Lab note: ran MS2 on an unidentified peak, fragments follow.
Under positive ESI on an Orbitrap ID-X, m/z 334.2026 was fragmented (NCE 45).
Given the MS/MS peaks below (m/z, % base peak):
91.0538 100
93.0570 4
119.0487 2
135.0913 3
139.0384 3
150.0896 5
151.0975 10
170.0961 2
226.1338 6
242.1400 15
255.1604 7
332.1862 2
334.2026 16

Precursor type [M+H]+; M(neutral) = 334.2026 - 1.0073 = 333.1953 Da.
Entry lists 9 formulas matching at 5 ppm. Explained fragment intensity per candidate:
C20H23N5 -0.1 ppm, 97%
C12H27N7O2S +1.9 ppm, 95%
C17H24FN5O -3.5 ppm, 97%
C19H27NO4 +3.9 ppm, 75%
Result: C20H23N5 (-0.1 ppm, RDBE 12). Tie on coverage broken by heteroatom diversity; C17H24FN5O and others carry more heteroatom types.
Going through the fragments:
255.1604 C15H19N4+, loss of C5H5N
242.1400 C13H16N5+, loss of toluene (C7H8)
226.1338 C14H16N3+, loss of C6H8N2
151.0975 C7H11N4+, loss of C13H13N
150.0896 C7H10N4+, loss of C13H14N
135.0913 C8H11N2+, loss of C12H13N3
93.0570 C6H7N+, loss of C14H17N4
91.0538 C7H7+, loss of C13H17N5; benzyl/tropylium
The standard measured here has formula C20H23N5 and structure c1ccc(CN2CCCC(c3nncn3Cc3ccccc3)C2)nc1.
